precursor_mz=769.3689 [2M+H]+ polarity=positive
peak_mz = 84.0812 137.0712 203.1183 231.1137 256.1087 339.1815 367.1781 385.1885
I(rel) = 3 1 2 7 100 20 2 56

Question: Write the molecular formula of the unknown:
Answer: C20H24N4O4
Question: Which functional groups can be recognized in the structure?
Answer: carboxylic acid; amide; benzene ring; piperidine; pyrazole
Question: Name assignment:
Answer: 1-{3-[1-(propan-2-yl)-1H-pyrazole-3-amido]benzoyl}piperidine-2-carboxylic acid
Question: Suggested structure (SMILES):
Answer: CC(C)n1ccc(C(=O)Nc2cccc(C(=O)N3CCCCC3C(=O)O)c2)n1
Question: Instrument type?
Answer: Bruker timsTOF Pro 2
Question: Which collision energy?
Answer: 40 eV
Question: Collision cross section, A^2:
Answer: 276.6
